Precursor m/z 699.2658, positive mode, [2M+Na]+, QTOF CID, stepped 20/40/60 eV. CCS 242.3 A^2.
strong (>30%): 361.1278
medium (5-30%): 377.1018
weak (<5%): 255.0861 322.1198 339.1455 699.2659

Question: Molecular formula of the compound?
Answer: C18H18N4O3
Question: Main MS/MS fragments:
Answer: 361.1278 C18H18N4NaO3+
Question: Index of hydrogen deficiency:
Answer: 12
